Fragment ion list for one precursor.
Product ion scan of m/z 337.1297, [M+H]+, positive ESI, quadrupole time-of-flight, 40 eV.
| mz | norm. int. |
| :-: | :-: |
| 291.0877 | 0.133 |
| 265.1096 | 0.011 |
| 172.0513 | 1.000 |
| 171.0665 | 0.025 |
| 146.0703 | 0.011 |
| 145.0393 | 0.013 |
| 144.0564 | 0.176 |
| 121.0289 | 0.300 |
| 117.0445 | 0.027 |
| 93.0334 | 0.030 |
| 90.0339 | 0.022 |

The [M+H]+ assignment implies a neutral mass of 337.1297 - 1.0073 = 336.1224 Da.
Candidate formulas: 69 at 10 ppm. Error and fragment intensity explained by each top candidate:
C18H16N4O3 +0.5 ppm, 100%
C11H16N10OS -1.5 ppm, 100%
C15H17FN4O4 -2.9 ppm, 100%
Fragment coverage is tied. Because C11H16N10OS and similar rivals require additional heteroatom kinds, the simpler C18H16N4O3 is chosen (+0.5 ppm; RDBE 13).
Product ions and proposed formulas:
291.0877 C16H11N4O2+, loss of ethanol (C2H6O)
172.0513 C9H6N3O+, loss of C9H11NO2
144.0564 C8H6N3+, loss of C10H11NO3
121.0289 C7H5O2+, loss of C11H12N4O
93.0334 C6H5O+, loss of C12H12N4O2
Give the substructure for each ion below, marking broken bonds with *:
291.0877 *C(=O)c1ccc(NC(=O)c2cccc(-n3cncn3)c2)cc1
172.0513 *C(=O)c1cccc(-n2cncn2)c1
144.0564 *c1cccc(-n2cncn2)c1
121.0289 *OC(=O)c1ccc(*)cc1
Match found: C18H16N4O3 / CCOC(=O)c1ccc(NC(=O)c2cccc(-n3cncn3)c2)cc1
Caveat: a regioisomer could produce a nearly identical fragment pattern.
